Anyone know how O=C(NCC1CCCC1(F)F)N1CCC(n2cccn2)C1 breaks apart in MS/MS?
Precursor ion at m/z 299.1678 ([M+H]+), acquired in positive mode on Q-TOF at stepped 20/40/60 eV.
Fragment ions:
Dominant, above 30% of base peak at m/z 164.083 [C8H10N3O+]; 299.168 [C14H21F2N4O+].
Intermediate, 5-30% at m/z 69.046 [C3H5N2+]; 70.066 [C4H8N+]; 81.045; 121.077; 138.103.
Minor, below 5% at m/z 94.066 [C6H8N+]; 96.045 [C5H6NO+]; 259.156 [C14H19N4O+]; 279.163 [C14H20FN4O+].
